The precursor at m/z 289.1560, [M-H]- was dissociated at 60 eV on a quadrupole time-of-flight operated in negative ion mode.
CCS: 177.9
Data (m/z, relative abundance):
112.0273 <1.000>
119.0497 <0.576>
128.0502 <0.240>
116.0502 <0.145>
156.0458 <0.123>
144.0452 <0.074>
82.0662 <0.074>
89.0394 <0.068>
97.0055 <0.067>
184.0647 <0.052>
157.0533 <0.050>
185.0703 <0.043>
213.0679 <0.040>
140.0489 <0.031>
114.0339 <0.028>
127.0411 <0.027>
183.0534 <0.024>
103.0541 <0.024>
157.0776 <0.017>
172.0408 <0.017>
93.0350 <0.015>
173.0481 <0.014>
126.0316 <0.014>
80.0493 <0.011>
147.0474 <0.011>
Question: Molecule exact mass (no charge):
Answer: 290.1630
Question: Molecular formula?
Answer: C16H22N2O3
Question: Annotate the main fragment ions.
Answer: 128.0502 C9H6N-; 119.0497 C8H7O-; 112.0273 C4H4N2O2-
Question: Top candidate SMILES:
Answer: CNC(=O)C(CC(C)C)NC(=O)c1ccc2c(c1)COC2
